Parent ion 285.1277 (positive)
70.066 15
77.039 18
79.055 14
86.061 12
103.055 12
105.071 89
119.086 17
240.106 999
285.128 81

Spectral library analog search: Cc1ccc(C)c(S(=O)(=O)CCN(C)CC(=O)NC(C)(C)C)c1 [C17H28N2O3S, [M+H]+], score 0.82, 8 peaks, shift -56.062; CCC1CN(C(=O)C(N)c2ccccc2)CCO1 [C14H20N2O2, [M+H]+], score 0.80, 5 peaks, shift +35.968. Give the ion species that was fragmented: [M+H]+. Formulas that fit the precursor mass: C13H20N2O3S (+3.4 ppm), C12H22ClFO4 (+4.8 ppm), C14H21O4P (+9.4 ppm); 30 CHNOPSFCl formulas within 10 ppm. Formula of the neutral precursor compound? C13H20N2O3S. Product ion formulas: 240.106 C12H18NO2S+, 105.071 C8H9+. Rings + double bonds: 5. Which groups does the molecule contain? amide; sulfone; tertiary amine; benzene ring. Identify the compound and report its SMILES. O=S(=O)(CCN(C)CC(N)=O)c1cc(C)ccc1C. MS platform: Bruker timsTOF Pro 2. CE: stepped 20/40/60 eV. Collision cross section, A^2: 164.9.
